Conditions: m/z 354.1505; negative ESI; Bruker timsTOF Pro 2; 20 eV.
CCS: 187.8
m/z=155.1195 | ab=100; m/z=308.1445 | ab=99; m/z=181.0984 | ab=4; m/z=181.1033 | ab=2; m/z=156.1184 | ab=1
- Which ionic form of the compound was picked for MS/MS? [M+HCOO]-
- Formula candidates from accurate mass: C13H28NO3PS (-1.5 ppm), C15H23N3O2S (+3.9 ppm), C12H27N3O2S2 (-7.0 ppm), C14H22F3NO3 (-9.3 ppm); 27 CHNOPSFCl formulas within 10 ppm
- Top-ranked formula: C15H23N3O2S
- Peak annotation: 308.1445 C15H22N3O2S-, 181.0984 C9H13N2O2-, 155.1195 C8H15N2O-
- What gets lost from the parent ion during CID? CH2O2 (formic acid from the adduct) to 308.1445
- Degrees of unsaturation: 6
- What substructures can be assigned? amide, urea, thiophene
- Predicted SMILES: C(NC(=O)NCC(=O)NC1CCCCC1)c1ccc(C)s1
